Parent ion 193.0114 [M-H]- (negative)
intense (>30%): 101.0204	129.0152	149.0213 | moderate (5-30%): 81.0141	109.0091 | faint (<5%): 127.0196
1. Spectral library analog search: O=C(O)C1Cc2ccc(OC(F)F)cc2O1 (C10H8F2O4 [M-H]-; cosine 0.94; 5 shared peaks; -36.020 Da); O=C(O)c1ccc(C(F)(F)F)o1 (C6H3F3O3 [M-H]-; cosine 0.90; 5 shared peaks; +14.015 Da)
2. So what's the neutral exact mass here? 194.0191
3. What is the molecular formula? C7H5F3O3
4. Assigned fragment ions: 149.0213 C6H4F3O-; 129.0152 C6H3F2O-; 109.0091 C6H2FO-; 101.0204 C5H3F2-
5. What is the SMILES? O=C(O)Cc1cc(C(F)(F)F)co1
6. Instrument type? Orbitrap ID-X
7. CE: NCE 20
